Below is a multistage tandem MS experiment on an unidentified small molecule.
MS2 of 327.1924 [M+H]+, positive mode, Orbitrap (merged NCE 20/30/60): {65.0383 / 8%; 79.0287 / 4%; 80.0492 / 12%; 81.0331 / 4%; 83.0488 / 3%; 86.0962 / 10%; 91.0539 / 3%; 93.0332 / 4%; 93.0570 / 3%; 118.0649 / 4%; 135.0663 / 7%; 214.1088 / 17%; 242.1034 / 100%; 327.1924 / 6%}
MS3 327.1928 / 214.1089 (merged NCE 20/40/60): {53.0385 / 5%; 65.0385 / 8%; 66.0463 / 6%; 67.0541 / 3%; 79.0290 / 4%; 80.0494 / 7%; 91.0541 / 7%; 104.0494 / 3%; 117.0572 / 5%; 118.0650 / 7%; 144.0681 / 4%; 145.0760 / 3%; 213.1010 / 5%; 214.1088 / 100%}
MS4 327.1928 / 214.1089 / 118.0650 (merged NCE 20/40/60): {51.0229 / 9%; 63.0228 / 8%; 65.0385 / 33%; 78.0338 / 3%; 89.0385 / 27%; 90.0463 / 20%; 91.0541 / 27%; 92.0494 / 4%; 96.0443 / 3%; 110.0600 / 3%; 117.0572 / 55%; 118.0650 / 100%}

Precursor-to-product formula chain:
C17H23N6O+, minus C6H11NO gives C11H12N5+, minus C3H4N4 gives C8H8N+
formula	C17H22N6O
smiles	Cc1nnc2ccc(NCC(c3ccco3)N3CCCCC3)nn12
